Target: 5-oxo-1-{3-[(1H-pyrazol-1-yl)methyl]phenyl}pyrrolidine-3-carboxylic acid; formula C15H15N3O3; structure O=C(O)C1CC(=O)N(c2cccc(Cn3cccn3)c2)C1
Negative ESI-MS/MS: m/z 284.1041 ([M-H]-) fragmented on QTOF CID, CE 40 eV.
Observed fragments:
99.0094 100
172.0878 83
198.0693 21
240.1142 11
67.0301 10
118.0295 6
226.0997 5
145.0405 4
156.0331 4
Ion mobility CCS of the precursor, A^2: 176.6
